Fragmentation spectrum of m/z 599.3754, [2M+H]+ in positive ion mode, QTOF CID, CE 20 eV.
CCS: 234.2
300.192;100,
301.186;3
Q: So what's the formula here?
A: C14H25N3O4
